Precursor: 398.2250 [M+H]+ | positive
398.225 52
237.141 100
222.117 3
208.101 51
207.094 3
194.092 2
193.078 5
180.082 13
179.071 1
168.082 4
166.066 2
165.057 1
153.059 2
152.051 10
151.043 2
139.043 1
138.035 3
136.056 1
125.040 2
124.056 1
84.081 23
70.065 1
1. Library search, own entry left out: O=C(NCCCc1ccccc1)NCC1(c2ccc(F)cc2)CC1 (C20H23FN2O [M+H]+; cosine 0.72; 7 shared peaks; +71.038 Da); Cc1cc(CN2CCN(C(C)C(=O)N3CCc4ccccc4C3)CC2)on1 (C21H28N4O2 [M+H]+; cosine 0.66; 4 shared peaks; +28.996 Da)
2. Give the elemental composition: C23H28FN3O2
3. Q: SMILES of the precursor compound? N1(c2ccc(F)cc2OC)CCN(C(C)C(=O)N2CCc3ccccc3C2)CC1
4. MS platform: Bruker timsTOF Pro 2
5. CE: stepped 20/40/60 eV
6. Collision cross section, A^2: 202.2
